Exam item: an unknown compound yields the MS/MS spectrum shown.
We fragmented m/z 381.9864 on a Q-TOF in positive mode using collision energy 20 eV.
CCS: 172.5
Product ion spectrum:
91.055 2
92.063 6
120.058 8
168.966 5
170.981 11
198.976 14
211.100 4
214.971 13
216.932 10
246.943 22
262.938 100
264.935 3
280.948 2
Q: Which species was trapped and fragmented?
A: [M+H]+
Q: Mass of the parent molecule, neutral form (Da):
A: 380.9783
Q: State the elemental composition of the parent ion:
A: C14H13BrN3O3S+
Q: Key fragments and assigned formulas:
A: 262.938 C8H8BrO3S+; 246.943 C8H8BrO2S+; 198.976 C8H8BrO+
Q: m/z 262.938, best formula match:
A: C8H8BrO3S+
Q: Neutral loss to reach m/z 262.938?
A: C6H5N3
Q: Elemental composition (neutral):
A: C14H12BrN3O3S
Q: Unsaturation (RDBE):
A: 10
Q: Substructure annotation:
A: methoxy, benzene ring, aryl bromide
Q: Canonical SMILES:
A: COc1cc(C)c(Br)cc1S(=O)(=O)n1nnc2ccccc21
Q: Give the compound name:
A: 1-(5-bromo-2-methoxy-4-methylbenzenesulfonyl)-1H-1,2,3-benzotriazole
